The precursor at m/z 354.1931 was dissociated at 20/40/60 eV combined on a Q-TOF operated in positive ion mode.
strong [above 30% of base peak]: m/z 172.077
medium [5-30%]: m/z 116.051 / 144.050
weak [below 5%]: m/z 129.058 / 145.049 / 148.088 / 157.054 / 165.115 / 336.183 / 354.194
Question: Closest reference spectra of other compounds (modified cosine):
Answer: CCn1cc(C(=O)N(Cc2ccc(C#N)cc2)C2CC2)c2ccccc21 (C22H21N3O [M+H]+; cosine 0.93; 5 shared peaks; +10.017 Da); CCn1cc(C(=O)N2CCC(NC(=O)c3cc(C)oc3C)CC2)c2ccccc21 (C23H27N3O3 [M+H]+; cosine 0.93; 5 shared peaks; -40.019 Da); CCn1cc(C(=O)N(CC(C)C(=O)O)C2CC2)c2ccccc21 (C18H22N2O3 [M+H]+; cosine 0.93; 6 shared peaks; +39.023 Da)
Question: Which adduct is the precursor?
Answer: [M+H]+
Question: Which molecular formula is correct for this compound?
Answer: C19H23N5O2
Question: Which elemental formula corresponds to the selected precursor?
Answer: C19H24N5O2+
Question: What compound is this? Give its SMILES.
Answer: CCn1cc(C(=O)NCC2CC(c3nnc[nH]3)CC2O)c2ccccc21
